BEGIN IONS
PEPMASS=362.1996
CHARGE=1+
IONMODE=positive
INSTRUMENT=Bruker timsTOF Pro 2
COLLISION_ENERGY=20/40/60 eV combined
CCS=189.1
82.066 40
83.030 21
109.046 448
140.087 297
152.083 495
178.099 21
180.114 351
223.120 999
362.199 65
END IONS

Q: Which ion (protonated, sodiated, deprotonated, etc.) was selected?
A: [M+H]+
Q: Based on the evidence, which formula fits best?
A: C18H24FN5O2
Q: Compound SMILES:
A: CN(Cc1ccc(F)cc1)C(=O)NCCCn1nc2n(c1=O)CCCC2
